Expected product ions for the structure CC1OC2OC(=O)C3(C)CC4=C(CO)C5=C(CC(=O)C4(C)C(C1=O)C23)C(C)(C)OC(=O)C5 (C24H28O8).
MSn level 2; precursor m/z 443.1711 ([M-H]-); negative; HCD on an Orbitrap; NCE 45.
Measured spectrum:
ms2 = [(57.0345, 30, "C3H5O-"), (83.0138, 37, "C4H3O2-"), (112.0167, 55, "C5H4O3-"), (135.0817, 33, "C9H11O-"), (138.0324, 46, "C7H6O3-"), (151.0402, 67, "C8H7O3-"), (163.0766, 63, "C10H11O2-"), (207.0658, 100, "C11H11O4-"), (265.1588, 33), (281.1535, 33, "C19H21O2-"), (319.1688, 48, "C22H23O2-"), (337.1792, 40, "C22H25O3-")]
